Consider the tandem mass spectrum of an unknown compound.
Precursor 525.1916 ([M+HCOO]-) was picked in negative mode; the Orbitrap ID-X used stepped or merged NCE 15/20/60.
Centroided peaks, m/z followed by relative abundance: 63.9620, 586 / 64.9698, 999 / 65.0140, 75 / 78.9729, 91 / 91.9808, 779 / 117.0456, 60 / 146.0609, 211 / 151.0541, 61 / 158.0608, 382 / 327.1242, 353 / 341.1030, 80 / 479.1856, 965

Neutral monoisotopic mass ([M+HCOO]-): 525.1916 - 44.9982 = 480.1934 Da
formula_candidates=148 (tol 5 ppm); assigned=C24H28N6O3S; error=-2.0 ppm; rdbe=14
Fragment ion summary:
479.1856 C24H27N6O3S-, loss of formic acid from the adduct (CH2O2)
146.0609 C9H8NO-, loss of C16H21N5O4S
91.9808 CH2NO2S-, loss of C24H27N5O3
78.9729 HNO2S-, loss of C25H28N5O3
65.0140 C3HN2-, loss of C22H28N4O5S
64.9698 HO2S-, loss of C25H28N6O3
63.9620 O2S-, loss of C25H29N6O3
On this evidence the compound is Sulfatinib (C24H28N6O3S), SMILES C(c1cccc(Nc2nccc(Oc3ccc4[nH]c(C)cc4c3)n2)c1)S(=O)(=O)NCCN(C)C.
